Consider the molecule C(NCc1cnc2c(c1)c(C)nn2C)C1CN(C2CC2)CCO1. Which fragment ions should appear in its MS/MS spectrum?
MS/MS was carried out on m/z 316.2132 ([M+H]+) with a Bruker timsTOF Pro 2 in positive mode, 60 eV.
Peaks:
ion at 77.0398, 3 C6H5+
ion at 79.0553, 2 C6H7+
ion at 92.0505, 5 C6H6N+
ion at 104.0504, 3
ion at 106.0661, 5 C7H8N+
ion at 116.0503, 2
ion at 118.0542, 11
ion at 131.0618, 10 C8H7N2+
ion at 132.0687, 12
ion at 133.0763, 5
ion at 144.0576, 8 C8H6N3+
ion at 145.0641, 11
ion at 159.0798, 16
ion at 160.0875, 100 C9H10N3+
